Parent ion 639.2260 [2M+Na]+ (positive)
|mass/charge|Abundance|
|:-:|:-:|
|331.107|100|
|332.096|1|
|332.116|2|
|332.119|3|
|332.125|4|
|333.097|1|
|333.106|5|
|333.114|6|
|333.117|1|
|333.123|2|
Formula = C15H20N2O3S
Instrument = Bruker timsTOF Pro 2
Collision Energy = 20 eV
Ccs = 246.6
